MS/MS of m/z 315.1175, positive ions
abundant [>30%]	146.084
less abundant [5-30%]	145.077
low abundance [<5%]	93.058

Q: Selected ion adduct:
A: [M+H]+
Q: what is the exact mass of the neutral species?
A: 314.1089
Q: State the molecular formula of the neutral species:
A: C17H18N2O2S
Q: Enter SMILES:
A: COCc1ccc(S(=O)Cc2cn3c(C)cccc3n2)cc1
Q: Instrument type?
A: Bruker timsTOF Pro 2
Q: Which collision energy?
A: 40 eV
Q: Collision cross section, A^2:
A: 170.2
